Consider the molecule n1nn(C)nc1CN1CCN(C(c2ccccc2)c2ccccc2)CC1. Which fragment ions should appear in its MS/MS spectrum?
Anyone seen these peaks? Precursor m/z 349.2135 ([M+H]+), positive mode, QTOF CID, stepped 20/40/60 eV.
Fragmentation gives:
# over 30%
167.0866 [C13H11+]
# 5 to 30%
152.0628	165.0707 [C13H9+]
Ion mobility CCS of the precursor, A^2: 183.6
